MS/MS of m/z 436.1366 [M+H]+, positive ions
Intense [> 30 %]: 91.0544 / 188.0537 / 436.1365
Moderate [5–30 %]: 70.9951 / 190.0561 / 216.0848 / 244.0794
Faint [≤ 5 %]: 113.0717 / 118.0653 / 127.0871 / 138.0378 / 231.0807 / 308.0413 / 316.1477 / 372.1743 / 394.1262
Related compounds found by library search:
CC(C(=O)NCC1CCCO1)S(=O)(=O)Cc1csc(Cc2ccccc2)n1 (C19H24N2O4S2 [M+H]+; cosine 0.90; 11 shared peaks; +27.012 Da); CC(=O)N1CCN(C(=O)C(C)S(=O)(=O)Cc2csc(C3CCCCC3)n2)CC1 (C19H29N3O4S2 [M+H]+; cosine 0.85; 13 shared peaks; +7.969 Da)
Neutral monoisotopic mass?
435.1286
Best-fit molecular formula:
C20H25N3O4S2
MS2 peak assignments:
308.0413 C14H14NO3S2+; 188.0537 C11H10NS+; 91.0544 C7H7+
Structure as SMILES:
CC(=O)N1CCN(C(=O)C(C)S(=O)(=O)Cc2csc(Cc3ccccc3)n2)CC1
Chemical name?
1-(4-acetylpiperazin-1-yl)-2-[(2-benzyl-1,3-thiazol-4-yl)methanesulfonyl]propan-1-one
Instrument:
Bruker timsTOF Pro 2
Energy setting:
stepped 20/40/60 eV
CCS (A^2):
193.9
